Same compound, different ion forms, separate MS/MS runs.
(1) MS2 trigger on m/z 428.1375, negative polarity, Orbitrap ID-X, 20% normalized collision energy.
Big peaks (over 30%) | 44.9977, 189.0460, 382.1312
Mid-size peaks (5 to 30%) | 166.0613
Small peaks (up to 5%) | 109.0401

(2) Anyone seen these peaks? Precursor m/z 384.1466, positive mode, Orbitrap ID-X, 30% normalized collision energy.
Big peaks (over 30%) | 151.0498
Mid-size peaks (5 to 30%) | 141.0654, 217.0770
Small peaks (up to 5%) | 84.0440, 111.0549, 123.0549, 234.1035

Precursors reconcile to 383.1393 from 428.1375 as [M+HCOO]-; 383.1393 from 384.1466 as [M+H]+.
FORMULA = C19H18FN5O3
FRAGMENTS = from the [M+HCOO]- precursor, 382.1312 C19H17FN5O3-
SMILES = Cc1cc(=O)n(CC(=O)NCCn2nc(-c3ccc(F)cc3)ccc2=O)cn1
